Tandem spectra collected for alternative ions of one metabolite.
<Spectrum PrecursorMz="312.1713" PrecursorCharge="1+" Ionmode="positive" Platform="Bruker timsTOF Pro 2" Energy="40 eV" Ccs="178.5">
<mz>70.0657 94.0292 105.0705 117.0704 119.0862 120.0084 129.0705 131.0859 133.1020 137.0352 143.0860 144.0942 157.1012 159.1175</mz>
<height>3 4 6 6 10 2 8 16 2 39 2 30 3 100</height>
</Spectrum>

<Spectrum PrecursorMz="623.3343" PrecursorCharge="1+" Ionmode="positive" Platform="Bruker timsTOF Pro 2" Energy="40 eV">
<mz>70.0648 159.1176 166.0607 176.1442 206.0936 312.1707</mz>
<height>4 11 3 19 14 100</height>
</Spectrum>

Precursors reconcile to 311.1640 from 312.1713 as [M+H]+; 311.1635 from 623.3343 as [2M+H]+.
Question: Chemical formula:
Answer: C18H21N3O2
Question: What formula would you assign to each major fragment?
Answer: from the [2M+H]+ precursor, 312.1707 C18H22N3O2+; 206.0936 C10H12N3O2+; 176.1442 C12H18N+; 159.1176 C12H15+; 70.0648 C4H8N+
Question: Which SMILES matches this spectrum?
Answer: Cc1ccc(C2CCCN2C(=O)c2cc(C(N)=O)c[nH]2)cc1C
